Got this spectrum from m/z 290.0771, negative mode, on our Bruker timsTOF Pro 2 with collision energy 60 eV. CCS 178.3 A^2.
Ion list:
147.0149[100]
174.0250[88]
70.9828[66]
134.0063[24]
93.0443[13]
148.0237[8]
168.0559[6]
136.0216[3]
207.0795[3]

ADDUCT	[M-H]-
NEUTRAL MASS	291.0842
FRAGMENTS	174.0250 C9H6N2S-, 93.0443 C5H5N2-
FORMULA	C14H14FN3OS
RDBE	9
GROUPS	amide; secondary amine; benzene ring; pyrrolidine; thiazole
SMILES	O=C(Nc1cnc(-c2ccccc2)s1)C1CC(F)CN1
